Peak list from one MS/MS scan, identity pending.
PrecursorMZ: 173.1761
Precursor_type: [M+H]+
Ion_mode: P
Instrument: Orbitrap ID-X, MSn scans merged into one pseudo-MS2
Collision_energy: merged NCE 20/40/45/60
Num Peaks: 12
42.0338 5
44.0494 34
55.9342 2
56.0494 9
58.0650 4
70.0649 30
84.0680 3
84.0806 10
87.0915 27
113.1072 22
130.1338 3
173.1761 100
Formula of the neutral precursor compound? C8H20N4
Moieties: secondary amine
Structure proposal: C1CNCCNCCNCCN1
Name: Cyclen
